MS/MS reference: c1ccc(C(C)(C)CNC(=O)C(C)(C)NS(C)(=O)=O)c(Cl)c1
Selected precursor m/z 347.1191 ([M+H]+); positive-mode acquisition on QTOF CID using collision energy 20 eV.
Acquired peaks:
BEGIN PEAKS
[125.0157,7] <C7H6Cl+>
[136.0438,32] <C4H10NO2S+>
[167.0634,7]
[184.0897,37] <C10H15ClN+>
[224.1213,94] <C13H19ClN+>
[235.1121,3] <C9H19N2O3S+>
[252.1157,30] <C14H19ClNO+>
[269.1415,2] <C14H22ClN2O+>
[347.1205,100] <C15H24ClN2O3S+>
END PEAKS
